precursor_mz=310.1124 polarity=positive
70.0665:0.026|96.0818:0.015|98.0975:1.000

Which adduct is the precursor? [M+H]+
MolecularFormula: C15H17ClFN3O
Which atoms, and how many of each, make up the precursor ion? C15H18ClFN3O+
Single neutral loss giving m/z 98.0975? C9H6ClFN2O
Which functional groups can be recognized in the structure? tertiary amine, benzene ring, aryl fluoride, aryl chloride
Predicted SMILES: CN(Cc1nc(Cc2cccc(Cl)c2F)no1)C1CCC1
MS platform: Bruker timsTOF Pro 2
Collision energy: 40 eV
Collision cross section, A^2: 169.1
